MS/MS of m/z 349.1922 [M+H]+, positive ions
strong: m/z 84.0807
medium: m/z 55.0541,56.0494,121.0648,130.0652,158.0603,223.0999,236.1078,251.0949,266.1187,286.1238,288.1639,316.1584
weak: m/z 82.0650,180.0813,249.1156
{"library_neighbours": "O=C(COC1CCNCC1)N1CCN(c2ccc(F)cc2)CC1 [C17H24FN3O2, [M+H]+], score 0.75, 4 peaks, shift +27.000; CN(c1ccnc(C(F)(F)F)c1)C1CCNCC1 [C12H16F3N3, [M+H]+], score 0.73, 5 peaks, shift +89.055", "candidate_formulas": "C9H23F3N8O3 (+1.2 ppm), C22H24N2O2 (+3.3 ppm), C17H30FO4P (-4.7 ppm); 21 CHNOPSFCl formulas within 5 ppm", "formula": "C22H24N2O2", "fragments": "316.1584 C21H20N2O+; 266.1187 C17H16NO2+; 236.1078 C16H14NO+; 223.0999 C15H13NO+; 158.0603 C10H8NO+; 130.0652 C9H8N+; 84.0807 C5H10N+; 56.0494 C3H6N+", "groups": "alcohol, methoxy, secondary amine, benzene ring, pyridine, piperidine", "smiles": "COc1ccc(-c2cc(C(O)C3CCCCN3)c3ccccc3n2)cc1", "instrument": "Orbitrap ID-X", "collision_energy": "60% (normalized)"}
